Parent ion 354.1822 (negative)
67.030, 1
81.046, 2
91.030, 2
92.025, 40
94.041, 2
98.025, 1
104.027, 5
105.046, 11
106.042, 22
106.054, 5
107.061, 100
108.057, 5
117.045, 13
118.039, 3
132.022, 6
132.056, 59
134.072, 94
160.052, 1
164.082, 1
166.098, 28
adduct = [M-H]-
candidate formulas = C20H25N3O3 (-0.3 ppm), C13H30FN5OS2 (+5.3 ppm), C18H22FN7 (-7.3 ppm); 44 CHNOPSFCl formulas within 10 ppm
formula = C20H25N3O3
smiles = CC=CCOc1cccc(CC(=O)N2CC(OC)CC2c2ncc[nH]2)c1
instrument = Bruker timsTOF Pro 2
collision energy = 60 eV
ccs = 186.4
